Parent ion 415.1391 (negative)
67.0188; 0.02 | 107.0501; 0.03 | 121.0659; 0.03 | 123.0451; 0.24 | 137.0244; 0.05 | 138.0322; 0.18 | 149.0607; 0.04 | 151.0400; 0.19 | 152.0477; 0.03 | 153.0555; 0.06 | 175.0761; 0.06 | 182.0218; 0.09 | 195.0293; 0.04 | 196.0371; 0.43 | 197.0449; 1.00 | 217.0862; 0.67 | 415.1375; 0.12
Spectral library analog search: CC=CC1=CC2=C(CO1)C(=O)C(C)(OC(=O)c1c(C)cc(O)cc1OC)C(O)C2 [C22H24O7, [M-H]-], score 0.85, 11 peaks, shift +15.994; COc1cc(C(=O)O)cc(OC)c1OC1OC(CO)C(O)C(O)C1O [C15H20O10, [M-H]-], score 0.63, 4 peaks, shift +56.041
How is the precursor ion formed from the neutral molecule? [M-H]-
Top-ranked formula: C22H24O8
Fragment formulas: 217.0862 C13H13O3-; 197.0449 C9H9O5-; 196.0371 C9H8O5-; 182.0218 C8H6O5-; 153.0555 C8H9O3-; 151.0400 C8H7O3-; 138.0322 C7H6O3-; 123.0451 C7H7O2-
What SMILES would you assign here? CC=CC1=CC2=C(CO1)C(=O)C(C)(O)C(OC(=O)c1c(O)cc(OC)c(O)c1C)C2
Which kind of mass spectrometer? Orbitrap ID-X
Which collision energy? merged NCE 15/20/60
